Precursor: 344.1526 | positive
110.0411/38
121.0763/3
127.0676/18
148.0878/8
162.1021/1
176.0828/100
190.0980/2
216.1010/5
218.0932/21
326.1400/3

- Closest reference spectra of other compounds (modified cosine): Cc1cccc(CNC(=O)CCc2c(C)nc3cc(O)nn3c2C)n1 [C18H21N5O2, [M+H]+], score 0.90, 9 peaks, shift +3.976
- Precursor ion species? [M+H]+
- Monoisotopic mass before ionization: 343.1445
- Which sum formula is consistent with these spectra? C17H18FN5O2
- Please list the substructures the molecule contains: amide; pyridine; pyrazole; pyrimidine; aryl fluoride
- Assigned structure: Cc1nc2cc(O)nn2c(C)c1CCC(=O)NCc1ccc(F)cn1
- Instrument: Bruker timsTOF Pro 2
- Energy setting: 40 eV
- CCS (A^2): 177.8
